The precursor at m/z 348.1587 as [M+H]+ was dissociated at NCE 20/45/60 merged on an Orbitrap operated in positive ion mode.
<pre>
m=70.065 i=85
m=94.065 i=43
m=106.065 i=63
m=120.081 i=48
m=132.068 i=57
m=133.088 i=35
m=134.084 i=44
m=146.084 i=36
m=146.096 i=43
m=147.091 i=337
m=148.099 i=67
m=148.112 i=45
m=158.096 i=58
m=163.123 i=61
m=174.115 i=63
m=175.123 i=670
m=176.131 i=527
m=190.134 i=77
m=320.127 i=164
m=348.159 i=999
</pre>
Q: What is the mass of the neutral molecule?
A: 347.1513
Q: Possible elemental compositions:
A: C17H22ClN5O (+0.4 ppm), C13H23FN5O3P (-2.4 ppm), C15H21N7OS (-4.0 ppm), C16H27Cl2N3O (-4.9 ppm); 31 CHNOPSFCl formulas within 5 ppm
Q: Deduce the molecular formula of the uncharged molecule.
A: C17H22ClN5O
Q: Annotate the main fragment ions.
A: 320.127 C15H19ClN5O+, 190.134 C11H16N3+, 176.131 C11H16N2+, 175.123 C11H15N2+, 174.115 C11H14N2+, 148.099 C9H12N2+, 147.091 C9H11N2+, 70.065 C4H8N+
Q: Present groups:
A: pyridine, pyrrolidine, pyrimidine, aryl chloride
Q: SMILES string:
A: CCOc1nc(NCc2cc(C)nc(N3CCCC3)c2)ncc1Cl
